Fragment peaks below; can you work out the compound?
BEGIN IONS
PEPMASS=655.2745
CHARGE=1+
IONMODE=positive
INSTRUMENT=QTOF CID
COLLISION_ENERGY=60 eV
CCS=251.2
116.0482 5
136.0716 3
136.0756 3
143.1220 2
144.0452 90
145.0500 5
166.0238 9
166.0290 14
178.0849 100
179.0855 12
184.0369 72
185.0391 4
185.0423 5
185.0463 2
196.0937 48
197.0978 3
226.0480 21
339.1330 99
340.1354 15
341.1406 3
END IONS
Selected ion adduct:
[2M+Na]+
Which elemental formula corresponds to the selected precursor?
C34H40N4NaO8+
What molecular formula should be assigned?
C17H20N2O4
What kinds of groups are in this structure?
carboxylic acid; amide; benzene ring; indole
Structure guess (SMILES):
[nH]1ccc2cc(C(=O)N(CCC(=O)O)C3CCOCC3)ccc12
